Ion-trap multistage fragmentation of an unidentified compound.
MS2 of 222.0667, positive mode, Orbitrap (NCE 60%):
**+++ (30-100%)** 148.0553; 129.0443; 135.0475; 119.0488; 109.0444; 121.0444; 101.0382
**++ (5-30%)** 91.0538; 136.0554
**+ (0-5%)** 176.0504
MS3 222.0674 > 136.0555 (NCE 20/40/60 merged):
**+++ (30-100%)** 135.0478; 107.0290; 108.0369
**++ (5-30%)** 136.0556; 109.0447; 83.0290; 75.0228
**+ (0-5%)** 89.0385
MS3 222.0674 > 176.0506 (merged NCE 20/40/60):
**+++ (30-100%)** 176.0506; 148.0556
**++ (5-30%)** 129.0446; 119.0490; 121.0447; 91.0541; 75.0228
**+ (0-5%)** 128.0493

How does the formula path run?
C10H9FN3O2+ -(H2N2O)-> C10H7FNO+
1. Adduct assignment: [M+H]+
2. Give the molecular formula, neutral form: C10H8FN3O2
3. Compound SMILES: Cc1cc(F)ccc1-n1cc(C(=O)O)nn1
